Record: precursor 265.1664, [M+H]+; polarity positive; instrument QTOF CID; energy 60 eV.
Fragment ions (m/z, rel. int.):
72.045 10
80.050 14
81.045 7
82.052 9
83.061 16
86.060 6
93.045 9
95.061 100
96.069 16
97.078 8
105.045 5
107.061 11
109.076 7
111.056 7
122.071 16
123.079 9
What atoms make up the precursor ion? C13H21N4O2+. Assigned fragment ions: 122.071 C6H8N3+; 107.061 C6H7N2+; 96.069 C5H8N2+; 95.061 C5H7N2+; 93.045 C5H5N2+; 83.061 C4H7N2+; 80.050 C5H6N+; 72.045 C3H6NO+. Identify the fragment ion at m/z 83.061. C4H7N2+. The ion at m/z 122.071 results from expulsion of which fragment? C7H13NO2. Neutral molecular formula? C13H20N4O2. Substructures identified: urea, morpholine, pyrazole. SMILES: C=C(C)CNC(=O)N1CCOC(c2ccnn2C)C1.
